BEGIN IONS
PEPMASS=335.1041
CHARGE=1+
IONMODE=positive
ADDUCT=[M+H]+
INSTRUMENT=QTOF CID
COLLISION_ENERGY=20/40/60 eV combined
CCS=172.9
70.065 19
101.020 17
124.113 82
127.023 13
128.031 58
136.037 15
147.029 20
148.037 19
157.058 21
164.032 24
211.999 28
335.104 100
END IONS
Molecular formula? C14H17F3N2O2S. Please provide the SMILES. CN(CC1CC=CCC1)S(=O)(=O)c1ccc(C(F)(F)F)nc1.
